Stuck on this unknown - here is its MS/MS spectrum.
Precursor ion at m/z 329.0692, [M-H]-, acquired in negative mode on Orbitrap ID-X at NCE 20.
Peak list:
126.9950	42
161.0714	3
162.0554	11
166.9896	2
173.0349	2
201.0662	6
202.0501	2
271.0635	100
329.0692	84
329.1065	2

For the [M-H]- case the neutral comes to 329.0692 + 1.0073 = 330.0765 Da.
Formula: C17H15ClN2O3, -1.9 ppm, RDBE 11 (one of 43 candidates at 5 ppm).
Main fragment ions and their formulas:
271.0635 C15H12ClN2O-, loss of C2H2O2
201.0662 C11H9N2O2-, loss of C6H5ClO
162.0554 C9H8NO2-, loss of C8H6ClNO
126.9950 C6H4ClO-, loss of C11H10N2O2
Taken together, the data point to 2-(4-chlorophenoxy)-N-(2-oxo-1,2,3,4-tetrahydroquinolin-6-yl)acetamide (C17H15ClN2O3; O=C(COc1ccc(Cl)cc1)Nc1ccc2c(c1)CCC(=O)N2).
